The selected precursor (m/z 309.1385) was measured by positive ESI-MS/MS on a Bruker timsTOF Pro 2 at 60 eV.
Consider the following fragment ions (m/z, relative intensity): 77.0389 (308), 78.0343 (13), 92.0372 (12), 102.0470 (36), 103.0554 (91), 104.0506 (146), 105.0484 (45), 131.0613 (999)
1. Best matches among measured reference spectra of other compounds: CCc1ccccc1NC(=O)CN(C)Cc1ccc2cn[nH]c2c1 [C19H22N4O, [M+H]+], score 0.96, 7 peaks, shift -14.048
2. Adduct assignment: [M+H]+
3. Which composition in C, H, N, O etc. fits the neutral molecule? C14H20N4O2S
4. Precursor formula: C14H21N4O2S+
5. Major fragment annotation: 131.0613 C8H7N2+; 105.0484 C3H9N2S+; 77.0389 C6H5+
6. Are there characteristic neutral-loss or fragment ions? 77.0389 = phenyl
7. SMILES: C1(S(=O)(=O)NCC)CCN(Cc2cccc3cn[nH]c23)C1
